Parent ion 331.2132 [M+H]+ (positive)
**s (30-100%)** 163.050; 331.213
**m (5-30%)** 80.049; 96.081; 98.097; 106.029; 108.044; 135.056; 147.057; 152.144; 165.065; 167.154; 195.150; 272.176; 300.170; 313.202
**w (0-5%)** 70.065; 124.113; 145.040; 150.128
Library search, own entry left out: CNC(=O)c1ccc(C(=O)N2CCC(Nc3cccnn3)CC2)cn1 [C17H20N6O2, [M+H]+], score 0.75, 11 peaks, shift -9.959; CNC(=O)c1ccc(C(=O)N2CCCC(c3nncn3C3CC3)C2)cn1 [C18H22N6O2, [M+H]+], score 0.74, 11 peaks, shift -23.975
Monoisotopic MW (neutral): 330.2056
Which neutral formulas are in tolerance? C11H26N10S (-1.0 ppm), C18H26N4O2 (+1.1 ppm), C15H27FN4O3 (-2.4 ppm), C13H26F4N4O (+5.0 ppm), C10H27FN6O5 (+9.8 ppm); 21 CHNOPSFCl formulas within 10 ppm
Elemental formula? C18H26N4O2
Resolved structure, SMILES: c1(C(=O)N2CCC(C3CCN(C)CC3)C2)ccc(C(=O)NC)nc1
Name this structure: N-methyl-5-[3-(1-methylpiperidin-4-yl)pyrrolidine-1-carbonyl]pyridine-2-carboxamide
Instrument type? Bruker timsTOF Pro 2
Collision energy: 40 eV
Collision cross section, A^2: 177.6
